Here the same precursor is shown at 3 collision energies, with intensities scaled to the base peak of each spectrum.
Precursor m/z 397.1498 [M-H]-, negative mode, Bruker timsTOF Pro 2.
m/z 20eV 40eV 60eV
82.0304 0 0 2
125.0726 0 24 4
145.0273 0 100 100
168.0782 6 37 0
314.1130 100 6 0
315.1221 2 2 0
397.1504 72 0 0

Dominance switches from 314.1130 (C14H15F3N3O2-) to 145.0273 (C7H4F3-) across the collision energy range.
For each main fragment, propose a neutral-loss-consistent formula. 314.1130 C14H15F3N3O2-, 168.0782 C7H10N3O2-, 145.0273 C7H4F3-, 125.0726 C6H9N2O-. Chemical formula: C18H21F3N4O3. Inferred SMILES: O=C(CN1CCN(C(=O)c2ccccc2C(F)(F)F)CC1)NC(=O)NC1CC1.
